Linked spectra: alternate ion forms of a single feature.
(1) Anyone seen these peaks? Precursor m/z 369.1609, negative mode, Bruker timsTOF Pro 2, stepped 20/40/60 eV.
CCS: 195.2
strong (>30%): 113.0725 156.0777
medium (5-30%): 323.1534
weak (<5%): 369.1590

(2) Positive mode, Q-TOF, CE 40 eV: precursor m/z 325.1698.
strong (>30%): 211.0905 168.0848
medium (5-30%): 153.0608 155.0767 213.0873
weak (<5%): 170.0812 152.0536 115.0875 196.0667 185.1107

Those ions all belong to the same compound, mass 324.1627 from 369.1609 as [M+HCOO]-, 324.1625 from 325.1698 as [M+H]+.
{"formula": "C15H24N4O2S", "fragments": "from the [M+HCOO]- precursor, 323.1534 C15H23N4O2S-; 156.0777 C6H10N3O2-; 113.0725 C5H9N2O-", "name": "2-({[2-(4-tert-butyl-1,3-thiazol-2-yl)ethyl]carbamoyl}amino)-N-cyclopropylacetamide", "smiles": "CC(C)(C)c1csc(CCNC(=O)NCC(=O)NC2CC2)n1"}
